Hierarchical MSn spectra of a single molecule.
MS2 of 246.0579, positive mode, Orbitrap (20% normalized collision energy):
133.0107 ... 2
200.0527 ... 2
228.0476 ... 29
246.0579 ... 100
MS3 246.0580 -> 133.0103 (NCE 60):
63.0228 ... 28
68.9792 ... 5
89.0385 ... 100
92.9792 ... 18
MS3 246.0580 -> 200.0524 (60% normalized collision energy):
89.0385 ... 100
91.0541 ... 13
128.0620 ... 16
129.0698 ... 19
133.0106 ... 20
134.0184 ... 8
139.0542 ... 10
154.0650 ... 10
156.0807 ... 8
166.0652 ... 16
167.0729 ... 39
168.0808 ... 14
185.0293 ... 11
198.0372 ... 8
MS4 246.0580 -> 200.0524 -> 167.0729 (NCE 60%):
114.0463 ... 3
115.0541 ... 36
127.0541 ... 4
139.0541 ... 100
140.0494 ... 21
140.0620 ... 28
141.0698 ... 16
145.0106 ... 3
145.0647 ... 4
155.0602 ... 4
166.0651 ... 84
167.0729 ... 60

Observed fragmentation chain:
C13H12NO2S+ -(CH2O2)-> C12H10NS+ -(HS)-> C12H9N+
{"adduct": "[M+H]+", "formula": "C13H11NO2S", "smiles": "s1c(C2CC2)nc(-c2ccccc2)c1C(=O)O"}
